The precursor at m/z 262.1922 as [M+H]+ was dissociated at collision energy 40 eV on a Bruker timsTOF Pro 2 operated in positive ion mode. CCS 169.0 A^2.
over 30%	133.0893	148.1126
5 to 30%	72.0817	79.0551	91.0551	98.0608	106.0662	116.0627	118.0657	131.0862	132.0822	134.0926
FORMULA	C15H23N3O
GROUPS	aniline nitrogen, urea, benzene ring, pyrrolidine
SMILES	CC(C)Nc1cccc(CNC(=O)N2CCCC2)c1
